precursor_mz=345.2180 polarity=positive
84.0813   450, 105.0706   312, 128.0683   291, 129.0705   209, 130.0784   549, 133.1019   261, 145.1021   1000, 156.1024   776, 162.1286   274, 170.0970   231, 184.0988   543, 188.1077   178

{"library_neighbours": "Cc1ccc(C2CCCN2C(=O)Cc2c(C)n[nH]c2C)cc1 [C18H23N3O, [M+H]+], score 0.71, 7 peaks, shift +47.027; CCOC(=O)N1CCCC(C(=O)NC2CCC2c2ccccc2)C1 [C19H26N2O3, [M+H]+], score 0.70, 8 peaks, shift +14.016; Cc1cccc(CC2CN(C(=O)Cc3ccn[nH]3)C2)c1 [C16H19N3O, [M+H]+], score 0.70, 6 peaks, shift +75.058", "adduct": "[M+H]+", "formula": "C20H28N2O3", "fragments": "184.0988 C9H14NO3+, 162.1286 C11H16N+, 156.1024 C8H14NO2+, 145.1021 C11H13+, 133.1019 C10H13+, 130.0784 C10H10+, 105.0706 C8H9+, 84.0813 C5H10N+", "smiles": "Cc1cc(C)c2c(c1)CN(C(=O)CCC(=O)N1CCC(O)CC1)CC2", "instrument": "Bruker timsTOF Pro 2", "collision_energy": "60 eV", "ccs": "193.4"}
